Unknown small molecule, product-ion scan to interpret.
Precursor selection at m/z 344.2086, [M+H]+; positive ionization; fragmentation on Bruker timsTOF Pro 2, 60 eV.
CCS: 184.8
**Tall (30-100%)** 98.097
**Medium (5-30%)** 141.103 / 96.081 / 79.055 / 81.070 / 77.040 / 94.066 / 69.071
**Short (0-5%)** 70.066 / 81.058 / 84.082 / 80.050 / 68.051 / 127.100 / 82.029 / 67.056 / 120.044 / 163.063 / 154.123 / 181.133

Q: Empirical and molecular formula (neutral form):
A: C18H25N5O2
Q: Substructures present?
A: amide; benzene ring; piperidine
Q: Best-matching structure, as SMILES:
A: CC(C)(C)C(=O)N1CCC(Cn2nnn(-c3ccccc3)c2=O)CC1
